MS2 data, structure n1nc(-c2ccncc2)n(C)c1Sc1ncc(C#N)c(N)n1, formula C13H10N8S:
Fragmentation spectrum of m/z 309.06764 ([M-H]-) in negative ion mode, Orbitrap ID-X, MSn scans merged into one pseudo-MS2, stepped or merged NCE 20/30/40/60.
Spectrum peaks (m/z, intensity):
57.97534 44% | 76.00672 15% "C4N2-" | 90.00983 22% "C4N3-" | 103.01771 15% "C5HN3-" | 117.02082 14% "C5HN4-" | 191.03985 23% "C8H7N4S-" | 250.08439 100% | 309.06668 66% "C13H9N8S-"
